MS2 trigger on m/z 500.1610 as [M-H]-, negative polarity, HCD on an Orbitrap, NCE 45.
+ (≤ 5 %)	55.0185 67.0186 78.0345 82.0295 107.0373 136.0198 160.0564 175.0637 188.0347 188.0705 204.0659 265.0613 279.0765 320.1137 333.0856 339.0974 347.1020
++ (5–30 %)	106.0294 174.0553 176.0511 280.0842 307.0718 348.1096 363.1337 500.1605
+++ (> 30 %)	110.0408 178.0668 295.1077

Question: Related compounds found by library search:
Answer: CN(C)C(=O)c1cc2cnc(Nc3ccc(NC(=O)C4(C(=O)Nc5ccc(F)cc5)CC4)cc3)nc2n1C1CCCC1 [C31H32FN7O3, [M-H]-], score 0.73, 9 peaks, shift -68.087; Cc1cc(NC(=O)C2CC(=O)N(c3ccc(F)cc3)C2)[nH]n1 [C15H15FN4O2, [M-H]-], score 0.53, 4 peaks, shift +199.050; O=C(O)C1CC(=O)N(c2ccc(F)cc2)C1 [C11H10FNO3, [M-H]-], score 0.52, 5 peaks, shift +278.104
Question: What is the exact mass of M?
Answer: 501.1700
Question: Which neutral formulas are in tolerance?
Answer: C31H29ClFNS (-2.1 ppm), C31H26ClF2NO (+2.4 ppm), C20H33F2NO7S2 (+3.2 ppm), C28H24FN3O5 (-3.4 ppm); 187 CHNOPSFCl formulas within 5 ppm
Question: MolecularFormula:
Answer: C28H24FN3O5
Question: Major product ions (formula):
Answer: 363.1337 C21H19N2O4-; 295.1077 C17H15N2O3-; 280.0842 C16H12N2O3-; 178.0668 C10H9FNO-; 110.0408 C6H5FN-
Question: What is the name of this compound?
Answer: Cabozantinib
Question: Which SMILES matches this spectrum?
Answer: COc1cc2nccc(Oc3ccc(NC(=O)C4(C(=O)Nc5ccc(F)cc5)CC4)cc3)c2cc1OC
